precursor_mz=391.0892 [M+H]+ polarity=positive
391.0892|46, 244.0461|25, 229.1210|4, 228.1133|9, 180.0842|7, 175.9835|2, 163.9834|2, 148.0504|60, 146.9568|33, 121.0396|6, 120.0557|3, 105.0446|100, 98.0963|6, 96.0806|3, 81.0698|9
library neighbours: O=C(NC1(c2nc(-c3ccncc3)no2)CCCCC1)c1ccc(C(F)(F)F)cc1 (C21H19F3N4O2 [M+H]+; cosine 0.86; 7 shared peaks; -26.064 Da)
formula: C17H18N4O3S2
fragments: 244.0461 C10H14NO2S2+; 228.1133 C13H14N3O+; 148.0504 C7H6N3O+; 146.9568 C4H3O2S2+; 81.0698 C6H9+
groups: sulfonamide; pyridine; thiophene
smiles: O=S(=O)(NC1(c2nc(-c3cccnc3)no2)CCCCC1)c1cccs1
instrument: Orbitrap ID-X
collision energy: NCE 45
